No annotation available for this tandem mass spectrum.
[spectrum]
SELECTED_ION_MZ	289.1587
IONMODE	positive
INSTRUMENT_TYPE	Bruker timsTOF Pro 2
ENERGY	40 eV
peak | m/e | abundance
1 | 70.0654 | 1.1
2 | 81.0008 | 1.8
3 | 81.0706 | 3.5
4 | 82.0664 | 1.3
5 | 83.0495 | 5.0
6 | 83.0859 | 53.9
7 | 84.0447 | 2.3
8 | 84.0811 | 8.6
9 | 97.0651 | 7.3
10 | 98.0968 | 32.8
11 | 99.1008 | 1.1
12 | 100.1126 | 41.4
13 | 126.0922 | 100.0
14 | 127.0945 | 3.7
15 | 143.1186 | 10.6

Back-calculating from [M+H]+, 289.1587 - 1.0073 yields a neutral mass of 288.1514 Da.
17 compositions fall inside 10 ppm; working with C13H24N2O3S (+2.3 ppm; RDBE 3).
Given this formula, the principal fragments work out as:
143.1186 C7H15N2O+, loss of C6H10O2S
126.0922 C7H12NO+, loss of C6H13NO2S
100.1126 C6H14N+, loss of C7H11NO3S
98.0968 C6H12N+, loss of C7H13NO3S
97.0651 C6H9O+, loss of C7H16N2O2S
84.0811 C5H10N+, loss of C8H15NO3S
83.0859 C6H11+, loss of C7H14N2O3S
Which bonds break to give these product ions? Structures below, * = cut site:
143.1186 *NC(=O)N1CCC(CC)C1
126.0922 *C(=O)N1CCC(CC)C1
100.1126 *N1CCC(CC)C1
98.0968 *N1CCC(CC)C1
Structure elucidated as CCC1CCN(C(=O)NCC2(CS(C)(=O)=O)CC2)C1; its formula is C13H24N2O3S.
